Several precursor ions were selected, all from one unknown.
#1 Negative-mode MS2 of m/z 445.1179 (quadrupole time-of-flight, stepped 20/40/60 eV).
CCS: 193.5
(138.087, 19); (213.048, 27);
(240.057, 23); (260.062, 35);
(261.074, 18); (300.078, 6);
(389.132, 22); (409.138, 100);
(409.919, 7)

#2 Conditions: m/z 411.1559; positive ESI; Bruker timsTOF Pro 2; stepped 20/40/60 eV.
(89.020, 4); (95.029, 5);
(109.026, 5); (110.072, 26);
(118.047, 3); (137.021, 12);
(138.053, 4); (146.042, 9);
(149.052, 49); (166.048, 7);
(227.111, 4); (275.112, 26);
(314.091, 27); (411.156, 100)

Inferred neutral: 410.1485 from 445.1179 as [M+Cl]-, 410.1486 from 411.1559 as [M+H]+
{"formula": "C18H18F4N6O", "fragments": "from the [M+H]+ precursor, 314.091 C14H12F4N3O+, 227.111 C10H13F2N4+, 110.072 C5H8N3+, 109.026 C4H4F3+, 95.029 C6H4F+", "smiles": "CCc1nc(CN2CCC(c3nc(-c4cccc(F)c4)no3)(C(F)(F)F)C2)n[nH]1"}
